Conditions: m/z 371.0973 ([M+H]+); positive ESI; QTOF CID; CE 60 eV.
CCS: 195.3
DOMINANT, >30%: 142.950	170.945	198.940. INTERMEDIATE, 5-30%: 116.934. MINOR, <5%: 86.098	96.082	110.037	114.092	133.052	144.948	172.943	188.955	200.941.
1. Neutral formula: C16H23BrN2O3
2. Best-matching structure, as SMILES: CC(C)Oc1cc(Br)cc(C(=O)NCC2CN(C)CCO2)c1
